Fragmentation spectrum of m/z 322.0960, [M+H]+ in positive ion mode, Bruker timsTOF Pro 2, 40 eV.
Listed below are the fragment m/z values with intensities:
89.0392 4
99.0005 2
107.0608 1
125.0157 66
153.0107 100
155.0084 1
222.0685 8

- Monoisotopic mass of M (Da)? 321.0880
- Looking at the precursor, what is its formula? C15H17ClN3O3+
- Give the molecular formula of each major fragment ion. 222.0685 C12H13ClNO+, 153.0107 C8H6ClO+, 125.0157 C7H6Cl+, 89.0392 C7H5+
- Looking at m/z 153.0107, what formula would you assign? C8H6ClO+
- For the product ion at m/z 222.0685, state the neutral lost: C3H4N2O2
- Key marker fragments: 125.0157 = chlorobenzyl
- Assigned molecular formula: C15H16ClN3O3
- double_bond_equivalents: 9
- Substructure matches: amide, benzene ring, pyrazole, aryl chloride
- Which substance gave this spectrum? 3-chloro-2-methyl-N-[(3S,4S)-4-(1H-pyrazol-4-yloxy)oxolan-3-yl]benzamide
- Elucidated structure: Cc1c(Cl)cccc1C(=O)NC1COCC1Oc1cn[nH]c1
